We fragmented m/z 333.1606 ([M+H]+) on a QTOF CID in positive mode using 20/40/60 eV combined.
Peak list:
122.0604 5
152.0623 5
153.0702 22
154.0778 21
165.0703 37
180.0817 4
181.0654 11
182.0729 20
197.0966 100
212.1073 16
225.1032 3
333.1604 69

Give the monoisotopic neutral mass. 332.1525. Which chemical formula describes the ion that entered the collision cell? C21H21N2O2+. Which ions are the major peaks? 197.0966 C14H13O+, 165.0703 C13H9+, 153.0702 C12H9+. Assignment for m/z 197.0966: C14H13O+. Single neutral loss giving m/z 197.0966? C7H8N2O. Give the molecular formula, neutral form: C21H20N2O2. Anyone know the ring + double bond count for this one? 13. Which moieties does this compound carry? amide, methoxy, benzene ring, pyridine. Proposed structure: COc1ccc(C(NC(=O)c2ccc(C)nc2)c2ccccc2)cc1.
